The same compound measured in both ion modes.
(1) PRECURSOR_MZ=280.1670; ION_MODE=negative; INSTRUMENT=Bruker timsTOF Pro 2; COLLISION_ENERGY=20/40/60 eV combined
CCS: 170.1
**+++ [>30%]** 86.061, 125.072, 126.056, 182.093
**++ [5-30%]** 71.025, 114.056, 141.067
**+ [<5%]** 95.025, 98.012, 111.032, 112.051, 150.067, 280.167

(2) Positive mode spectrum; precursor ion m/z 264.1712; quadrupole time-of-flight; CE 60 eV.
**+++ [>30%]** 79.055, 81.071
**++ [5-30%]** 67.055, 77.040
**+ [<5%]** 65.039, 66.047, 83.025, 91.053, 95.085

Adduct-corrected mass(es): 281.1743 from 280.1670 as [M-H]-, 281.1745 from 264.1712 as [M+H-H2O]+.
{"formula": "C14H23N3O3", "fragments": "from the [M-H]- precursor, 182.093 C8H12N3O2-, 126.056 C6H8NO2-, 114.056 C5H8NO2-, 86.061 C4H8NO-, 71.025 C2H3N2O-", "smiles": "CCC(C(=O)NCc1nc(C)no1)C1(O)CCCCC1", "name": "2-(1-hydroxycyclohexyl)-N-[(3-methyl-1,2,4-oxadiazol-5-yl)methyl]butanamide"}
